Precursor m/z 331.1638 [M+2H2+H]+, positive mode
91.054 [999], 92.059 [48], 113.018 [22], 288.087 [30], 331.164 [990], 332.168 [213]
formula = C18H18N2O4
diagnostic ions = 91.054 = benzyl/tropylium
rdbe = 11
smiles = CC1CN(C(=O)c2ccc(C(=O)O)nc2)C(c2ccccc2)CO1
instrument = Bruker timsTOF Pro 2
collision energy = 20/40/60 eV combined
ccs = 173.9
